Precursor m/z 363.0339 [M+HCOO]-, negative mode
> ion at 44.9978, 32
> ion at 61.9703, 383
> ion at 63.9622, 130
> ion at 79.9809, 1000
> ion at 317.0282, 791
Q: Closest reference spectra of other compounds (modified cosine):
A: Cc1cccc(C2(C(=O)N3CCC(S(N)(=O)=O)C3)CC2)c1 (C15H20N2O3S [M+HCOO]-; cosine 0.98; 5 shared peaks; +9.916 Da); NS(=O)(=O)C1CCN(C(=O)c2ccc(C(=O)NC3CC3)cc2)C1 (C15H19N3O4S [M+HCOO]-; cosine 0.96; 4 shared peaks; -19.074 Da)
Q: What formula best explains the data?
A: C11H12ClFN4O2S
Q: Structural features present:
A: sulfonamide; benzene ring; aryl fluoride; aryl chloride
Q: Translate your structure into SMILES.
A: NS(=O)(=O)CCc1cn(Cc2ccc(F)c(Cl)c2)nn1
Q: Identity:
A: 2-{1-[(3-chloro-4-fluorophenyl)methyl]-1H-1,2,3-triazol-4-yl}ethane-1-sulfonamide
Q: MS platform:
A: Orbitrap ID-X, MSn scans merged into one pseudo-MS2
Q: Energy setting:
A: stepped or merged NCE 15/20/40/60
